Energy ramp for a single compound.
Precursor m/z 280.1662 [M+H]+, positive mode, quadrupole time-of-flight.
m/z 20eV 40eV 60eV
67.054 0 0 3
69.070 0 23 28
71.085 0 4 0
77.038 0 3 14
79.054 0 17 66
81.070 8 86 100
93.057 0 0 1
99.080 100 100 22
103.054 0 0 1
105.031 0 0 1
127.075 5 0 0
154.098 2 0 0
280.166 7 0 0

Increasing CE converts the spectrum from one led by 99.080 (C6H11O+) to one led by 81.070 (C6H9+).
- Which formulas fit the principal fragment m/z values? 99.080 C6H11O+; 81.070 C6H9+; 79.054 C6H7+; 77.038 C6H5+; 69.070 C5H9+
- what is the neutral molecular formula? C14H21N3O3
- Which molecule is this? N-[(5-cyclopropyl-1,2,4-oxadiazol-3-yl)methyl]-N,4-dimethyloxane-4-carboxamide
- Identify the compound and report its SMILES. CN(Cc1noc(C2CC2)n1)C(=O)C1(C)CCOCC1
